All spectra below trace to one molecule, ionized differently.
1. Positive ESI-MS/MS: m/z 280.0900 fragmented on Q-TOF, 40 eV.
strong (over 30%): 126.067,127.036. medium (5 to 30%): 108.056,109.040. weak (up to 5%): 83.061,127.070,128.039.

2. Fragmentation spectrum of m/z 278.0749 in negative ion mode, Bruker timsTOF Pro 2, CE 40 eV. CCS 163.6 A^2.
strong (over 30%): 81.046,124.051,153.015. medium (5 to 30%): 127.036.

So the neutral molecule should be 279.0827 from 280.0900 as [M+H]+, 279.0822 from 278.0749 as [M-H]-.
Question: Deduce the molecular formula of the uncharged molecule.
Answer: C13H11F2N3O2
Question: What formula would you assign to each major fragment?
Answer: from the [M+H]+ precursor, 127.036 C7H5F2+; 83.061 C4H7N2+
Question: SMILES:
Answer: Cc1cc(NC(=O)Cc2ccc(F)c(F)c2)nc(=O)[nH]1
Question: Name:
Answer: 2-(3,4-difluorophenyl)-N-(6-methyl-2-oxo-1,2-dihydropyrimidin-4-yl)acetamide
